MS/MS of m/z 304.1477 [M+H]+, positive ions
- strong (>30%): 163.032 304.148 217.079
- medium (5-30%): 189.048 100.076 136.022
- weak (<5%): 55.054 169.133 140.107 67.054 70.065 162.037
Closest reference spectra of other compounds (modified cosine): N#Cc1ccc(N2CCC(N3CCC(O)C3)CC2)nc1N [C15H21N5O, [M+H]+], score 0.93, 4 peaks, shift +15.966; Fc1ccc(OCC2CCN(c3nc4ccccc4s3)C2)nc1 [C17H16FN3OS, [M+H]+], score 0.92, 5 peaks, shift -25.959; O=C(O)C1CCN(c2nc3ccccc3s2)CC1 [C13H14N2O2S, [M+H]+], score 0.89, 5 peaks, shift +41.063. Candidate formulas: C16H21N3OS (-0.4 ppm), C8H23ClFN7S (-1.3 ppm), C13H19F2N3O3 (+3.2 ppm), C10H24Cl2FN5 (+3.8 ppm), C11H16F3N7 (-5.0 ppm); 14 CHNOPSFCl formulas within 5 ppm. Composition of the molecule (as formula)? C16H21N3OS. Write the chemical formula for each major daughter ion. 217.079 C12H13N2S+, 189.048 C10H9N2S+, 163.032 C8H7N2S+, 136.022 C7H6NS+, 100.076 C5H10NO+. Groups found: alcohol; tertiary amine; benzene ring; piperidine; pyrrolidine; thiazole. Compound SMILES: OC1CCN(C2CCN(c3nc4ccccc4s3)CC2)C1. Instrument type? Orbitrap ID-X. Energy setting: NCE 20/45/60 merged.
